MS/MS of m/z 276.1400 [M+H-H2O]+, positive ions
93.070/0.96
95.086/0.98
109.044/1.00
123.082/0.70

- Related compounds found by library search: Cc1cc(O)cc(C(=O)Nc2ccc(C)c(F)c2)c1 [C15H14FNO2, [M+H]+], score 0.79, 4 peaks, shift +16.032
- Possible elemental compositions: C16H20FNO3 (+1.9 ppm), C11H24ClN5S (-2.8 ppm), C10H21FN5O2P (+5.5 ppm), C14H17F2N5 (-6.5 ppm); 18 CHNOPSFCl formulas within 10 ppm
- State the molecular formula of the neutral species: C16H20FNO3
- Diagnostic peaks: 109.044 = fluorobenzyl
- Which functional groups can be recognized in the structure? carboxylic acid; amide; benzene ring; aryl fluoride
- Structure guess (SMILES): C1(NC(=O)Cc2ccc(F)cc2)CCCCCC1C(=O)O
- Instrument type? Bruker timsTOF Pro 2
- Collision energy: 40 eV
- Collision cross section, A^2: 166.9
